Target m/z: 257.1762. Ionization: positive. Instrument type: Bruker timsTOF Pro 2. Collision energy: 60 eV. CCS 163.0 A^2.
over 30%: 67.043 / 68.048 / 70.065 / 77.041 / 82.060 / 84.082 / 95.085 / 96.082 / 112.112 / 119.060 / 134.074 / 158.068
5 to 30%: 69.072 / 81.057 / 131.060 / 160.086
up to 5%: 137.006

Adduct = [M+H-H2O]+
Formula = C15H22N4O
Precursor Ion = C15H21N4+
Fragments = 119.060 C7H7N2+, 112.112 C7H14N+, 96.082 C6H10N+, 95.085 C7H11+, 84.082 C5H10N+, 70.065 C4H8N+, 68.048 C4H6N+, 67.043 C4H5N+
Smiles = CC(N)C1CCCCN1C(=O)c1ccnc(C2CC2)n1
